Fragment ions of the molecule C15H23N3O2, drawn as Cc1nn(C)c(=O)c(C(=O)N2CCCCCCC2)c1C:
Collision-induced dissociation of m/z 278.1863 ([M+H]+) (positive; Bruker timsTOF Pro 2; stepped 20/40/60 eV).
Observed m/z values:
80.050 = 11
92.050 = 2
108.045 = 16
114.129 = 3
136.040 = 39
137.072 = 10
164.082 = 4
165.067 = 100
278.187 = 85
CCS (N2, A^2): 162.6
